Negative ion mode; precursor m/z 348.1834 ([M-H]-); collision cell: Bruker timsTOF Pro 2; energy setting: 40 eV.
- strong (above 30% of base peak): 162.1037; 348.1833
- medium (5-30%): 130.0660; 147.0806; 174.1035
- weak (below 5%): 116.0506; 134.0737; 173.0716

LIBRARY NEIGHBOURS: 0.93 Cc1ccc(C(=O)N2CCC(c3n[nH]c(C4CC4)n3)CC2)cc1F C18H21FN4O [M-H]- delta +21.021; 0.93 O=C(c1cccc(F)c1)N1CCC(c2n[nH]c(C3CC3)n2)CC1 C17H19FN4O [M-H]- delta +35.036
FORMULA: C20H23N5O
PRECURSOR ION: C20H22N5O-
FRAGMENTS: 174.1035 C10H12N3-; 162.1037 C9H12N3-; 130.0660 C9H8N-
GROUPS: amide, benzene ring, indole, piperidine
SMILES: [nH]1nc(C2CCN(C(=O)c3cc4ccccc4n3C)CC2)nc1C1CC1
